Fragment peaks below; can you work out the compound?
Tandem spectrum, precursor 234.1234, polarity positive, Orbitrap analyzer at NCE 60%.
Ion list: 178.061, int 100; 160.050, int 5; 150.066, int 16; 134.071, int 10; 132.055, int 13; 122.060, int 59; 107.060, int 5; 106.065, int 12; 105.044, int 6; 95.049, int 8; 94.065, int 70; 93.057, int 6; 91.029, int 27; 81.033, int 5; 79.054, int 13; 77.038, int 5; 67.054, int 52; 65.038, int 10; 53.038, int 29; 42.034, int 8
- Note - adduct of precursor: [M+H]+
- Calculate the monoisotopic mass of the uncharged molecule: 233.1164
- What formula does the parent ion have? C12H16N3O2+
- Label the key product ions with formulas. 178.061 C8H8N3O2+; 150.066 C7H8N3O+; 132.055 C7H6N3+
- What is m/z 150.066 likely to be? C7H8N3O+
- Neutral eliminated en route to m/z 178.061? C4H8
- Composition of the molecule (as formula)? C12H15N3O2
- DBE: 7
- Can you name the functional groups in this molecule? carboxylic acid; pyridine; pyrazole
- Write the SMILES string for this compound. c1c(C)nc2c(cnn2C(C)CC)c1C(=O)O
- Which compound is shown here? 1-(butan-2-yl)-6-methyl-1H-pyrazolo[3,4-b]pyridine-4-carboxylic acid
